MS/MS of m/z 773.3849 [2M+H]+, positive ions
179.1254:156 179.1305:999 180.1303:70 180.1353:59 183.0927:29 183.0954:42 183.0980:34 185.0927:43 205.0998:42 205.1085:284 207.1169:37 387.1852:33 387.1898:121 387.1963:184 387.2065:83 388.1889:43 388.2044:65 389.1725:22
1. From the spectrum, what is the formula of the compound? C19H26N6OS
2. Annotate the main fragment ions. 387.1963 C19H27N6OS+; 205.1085 C10H13N4O+; 183.0954 C9H15N2S+; 179.1305 C9H15N4+
3. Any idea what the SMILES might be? CCC1CCc2nc(NC(=O)NC3CCN(c4cccnn4)CC3)sc2C1
4. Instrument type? Bruker timsTOF Pro 2
5. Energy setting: 40 eV
